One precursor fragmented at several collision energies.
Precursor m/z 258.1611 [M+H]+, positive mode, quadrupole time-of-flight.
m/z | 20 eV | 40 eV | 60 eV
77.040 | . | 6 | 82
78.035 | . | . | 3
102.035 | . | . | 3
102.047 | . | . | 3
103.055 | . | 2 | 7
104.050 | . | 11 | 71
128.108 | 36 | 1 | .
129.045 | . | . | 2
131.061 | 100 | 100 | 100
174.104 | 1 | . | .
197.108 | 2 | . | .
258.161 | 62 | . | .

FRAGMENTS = 131.061 C8H7N2+; 128.108 C7H14NO+; 77.040 C6H5+
FORMULA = C15H19N3O
NAME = 3-[(3-cyclopropylmorpholin-4-yl)methyl]-1H-indazole
SMILES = C1CC1C1COCCN1Cc1n[nH]c2ccccc12
